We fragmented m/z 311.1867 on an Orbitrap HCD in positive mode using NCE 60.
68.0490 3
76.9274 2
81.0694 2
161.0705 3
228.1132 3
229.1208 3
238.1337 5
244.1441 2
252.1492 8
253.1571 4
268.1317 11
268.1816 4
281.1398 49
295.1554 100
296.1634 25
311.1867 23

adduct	[M+H]+
candidate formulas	C18H22N4O (+0.2 ppm), C14H27FO6 (+0.8 ppm), C15H31FOS2 (-2.0 ppm); 10 CHNOPSFCl formulas within 5 ppm
formula	C18H22N4O
fragments	296.1634 C17H20N4O+, 295.1554 C17H19N4O+, 281.1398 C16H17N4O+, 268.1317 C15H16N4O+, 252.1492 C16H18N3+
smiles	CC(C)(C)c1cc(Nc2ccc(C(N)=O)cc2)nc(C2CC2)n1
